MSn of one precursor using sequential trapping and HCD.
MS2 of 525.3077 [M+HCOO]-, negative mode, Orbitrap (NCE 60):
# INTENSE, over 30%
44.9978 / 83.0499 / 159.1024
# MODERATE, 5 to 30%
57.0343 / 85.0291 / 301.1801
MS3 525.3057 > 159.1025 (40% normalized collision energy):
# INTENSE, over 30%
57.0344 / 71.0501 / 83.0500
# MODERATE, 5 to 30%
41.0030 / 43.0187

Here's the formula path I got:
C28H45O9- -(C20H30O6)-> C8H15O3-
Elemental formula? C27H44O7
Write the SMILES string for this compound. CC(C)(O)CCC(O)C(C)(O)C1CCC2(O)C3=CC(=O)C4CC(O)C(O)CC4(C)C3CCC12C
Proposed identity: 20-HYDROXYECDYSONE
